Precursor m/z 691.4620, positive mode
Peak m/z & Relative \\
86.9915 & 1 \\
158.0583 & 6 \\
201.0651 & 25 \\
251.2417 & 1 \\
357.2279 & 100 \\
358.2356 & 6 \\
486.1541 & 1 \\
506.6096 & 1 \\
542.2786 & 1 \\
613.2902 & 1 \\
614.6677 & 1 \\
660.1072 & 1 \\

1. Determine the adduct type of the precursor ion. [2M+Na]+
2. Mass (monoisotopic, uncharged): 334.2369
3. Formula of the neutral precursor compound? C18H30N4O2
4. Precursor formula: C36H60N8NaO4+
5. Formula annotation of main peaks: 201.0651 C11H9N2O2+, 158.0583 C8H9NNaO+
6. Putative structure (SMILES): CCN(CC)C1CCN(C(=O)NCc2c(C)cc(C)[nH]c2=O)CC1
7. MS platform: Bruker timsTOF Pro 2
8. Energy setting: 40 eV
9. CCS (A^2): 269.5
